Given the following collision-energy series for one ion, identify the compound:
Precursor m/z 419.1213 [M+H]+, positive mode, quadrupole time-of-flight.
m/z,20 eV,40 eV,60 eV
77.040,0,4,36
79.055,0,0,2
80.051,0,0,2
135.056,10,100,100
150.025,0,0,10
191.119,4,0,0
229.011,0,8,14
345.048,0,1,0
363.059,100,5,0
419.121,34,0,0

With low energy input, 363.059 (C15H15N4O3S2+) is the prominent product ion; with high energy input, 135.056 (C7H7N2O+) is.
Assign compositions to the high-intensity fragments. 363.059 C15H15N4O3S2+, 150.025 C7H6N2S+, 135.056 C7H7N2O+, 77.040 C6H5+
Elemental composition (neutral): C19H22N4O3S2
Structural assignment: CC(C)(C)n1nc(C(=O)Nc2nc3ccc(S(C)(=O)=O)cc3s2)cc1C1CC1
